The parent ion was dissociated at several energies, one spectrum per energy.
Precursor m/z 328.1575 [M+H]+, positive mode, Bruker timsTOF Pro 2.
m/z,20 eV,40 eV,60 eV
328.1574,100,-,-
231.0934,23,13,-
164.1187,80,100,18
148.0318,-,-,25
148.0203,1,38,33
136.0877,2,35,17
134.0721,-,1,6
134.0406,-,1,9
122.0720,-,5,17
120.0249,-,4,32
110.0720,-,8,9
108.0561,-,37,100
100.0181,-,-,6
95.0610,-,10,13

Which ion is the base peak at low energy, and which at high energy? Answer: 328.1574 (C17H19FN5O+) and 108.0561 (C5H6N3+), respectively.
fragments: 231.0934 C13H12FN2O+; 164.1187 C9H14N3+; 148.0203 C8H3FNO+; 120.0249 C7H3FN+; 108.0561 C5H6N3+
formula: C17H18FN5O
smiles: Cn1cc(N2CCCC(NC(=O)c3ccc(F)c(C#N)c3)C2)cn1
